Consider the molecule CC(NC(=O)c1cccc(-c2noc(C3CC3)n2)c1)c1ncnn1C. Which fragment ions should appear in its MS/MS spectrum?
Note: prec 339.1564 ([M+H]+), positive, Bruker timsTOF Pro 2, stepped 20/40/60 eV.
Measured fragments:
213.0665 100 C12H9N2O2+
339.1573 34 C17H19N6O2+
110.0715 21 C5H8N3+
185.0713 8 C11H9N2O+
69.0338 5
84.0557 3 C3H6N3+
Ion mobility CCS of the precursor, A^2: 191.3
